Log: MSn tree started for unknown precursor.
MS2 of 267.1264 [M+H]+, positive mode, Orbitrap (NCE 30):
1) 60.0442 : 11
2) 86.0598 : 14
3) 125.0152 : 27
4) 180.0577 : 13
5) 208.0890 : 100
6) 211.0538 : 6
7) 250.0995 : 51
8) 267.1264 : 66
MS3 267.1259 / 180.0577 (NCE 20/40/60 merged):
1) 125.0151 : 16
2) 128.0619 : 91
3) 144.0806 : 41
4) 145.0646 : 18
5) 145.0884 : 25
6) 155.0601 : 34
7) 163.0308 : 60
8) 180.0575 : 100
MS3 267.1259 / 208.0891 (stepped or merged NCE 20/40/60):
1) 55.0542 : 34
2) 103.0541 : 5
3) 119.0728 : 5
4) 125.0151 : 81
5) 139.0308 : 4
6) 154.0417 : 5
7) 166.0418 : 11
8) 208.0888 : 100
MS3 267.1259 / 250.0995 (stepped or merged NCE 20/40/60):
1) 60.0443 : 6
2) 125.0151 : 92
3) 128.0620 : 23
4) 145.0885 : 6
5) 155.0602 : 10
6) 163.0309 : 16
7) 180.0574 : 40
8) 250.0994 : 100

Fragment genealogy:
C14H20ClN2O+, minus C4H9NO gives C10H11ClN+
C14H20ClN2O+, minus C2H5NO gives C12H15ClN+
C14H20ClN2O+, minus H3N gives C14H17ClNO+
- Candidate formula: C14H19ClN2O
- Predicted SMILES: CC(=O)NC1CCNC(Cc2ccc(Cl)cc2)C1
